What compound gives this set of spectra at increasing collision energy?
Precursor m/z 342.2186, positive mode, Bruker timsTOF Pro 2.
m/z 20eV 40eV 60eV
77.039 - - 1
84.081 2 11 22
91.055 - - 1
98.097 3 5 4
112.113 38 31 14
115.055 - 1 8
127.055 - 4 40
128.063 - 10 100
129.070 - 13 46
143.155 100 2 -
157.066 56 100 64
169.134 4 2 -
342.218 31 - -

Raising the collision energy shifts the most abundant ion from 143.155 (C8H19N2+) to 128.063 (C10H8+).
- Adduct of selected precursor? [M+H]+
- Which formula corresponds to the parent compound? C20H27N3O2
- Inferred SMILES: CN(CC1(N(C)C)CCC1)C(=O)NC(c1ccccc1)c1ccco1
- Library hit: 3-{[1-(dimethylamino)cyclobutyl]methyl}-1-[(furan-2-yl)(phenyl)methyl]-3-methylurea
